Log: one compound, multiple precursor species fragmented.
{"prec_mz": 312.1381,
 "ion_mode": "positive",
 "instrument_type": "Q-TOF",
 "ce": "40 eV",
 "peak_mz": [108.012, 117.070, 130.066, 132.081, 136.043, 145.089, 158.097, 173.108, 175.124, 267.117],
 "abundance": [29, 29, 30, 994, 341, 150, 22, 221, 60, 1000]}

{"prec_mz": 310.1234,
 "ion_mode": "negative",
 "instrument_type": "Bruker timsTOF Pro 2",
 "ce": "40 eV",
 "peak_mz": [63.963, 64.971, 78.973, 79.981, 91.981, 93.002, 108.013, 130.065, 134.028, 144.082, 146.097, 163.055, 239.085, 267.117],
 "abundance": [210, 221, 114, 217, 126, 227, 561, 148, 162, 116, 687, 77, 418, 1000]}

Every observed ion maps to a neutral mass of 311.1308 from 312.1381 as [M+H]+, 311.1307 from 310.1234 as [M-H]-.
FORMULA	C14H21N3O3S
FRAGMENTS	from the [M-H]- precursor, 267.117 C13H19N2O2S-; 239.085 C11H15N2O2S-; 146.097 C10H12N-; 108.013 C2H6NO2S-; 93.002 C2H5O2S-
SMILES	CCS(=O)(=O)NCCN1CCc2ccccc2C1C(N)=O
NAME	2-(2-ethanesulfonamidoethyl)-1,2,3,4-tetrahydroisoquinoline-1-carboxamide
